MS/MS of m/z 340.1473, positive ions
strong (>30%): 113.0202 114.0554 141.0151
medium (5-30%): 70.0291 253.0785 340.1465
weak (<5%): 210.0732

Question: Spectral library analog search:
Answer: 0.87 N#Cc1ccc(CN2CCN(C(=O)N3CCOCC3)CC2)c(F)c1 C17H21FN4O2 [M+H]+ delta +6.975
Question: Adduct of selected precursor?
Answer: [M+H]+
Question: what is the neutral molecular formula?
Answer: C16H19F2N3O3
Question: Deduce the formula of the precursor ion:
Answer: C16H20F2N3O3+
Question: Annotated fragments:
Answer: 141.0151 C7H3F2O+, 114.0554 C5H8NO2+, 113.0202 C6H3F2+
Question: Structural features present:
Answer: amide, urea, benzene ring, piperazine, morpholine, aryl fluoride
Question: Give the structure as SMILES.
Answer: O=C(c1ccc(F)c(F)c1)N1CCN(C(=O)N2CCOCC2)CC1
Question: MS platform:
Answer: Bruker timsTOF Pro 2
Question: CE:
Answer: stepped 20/40/60 eV
Question: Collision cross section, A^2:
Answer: 172.7
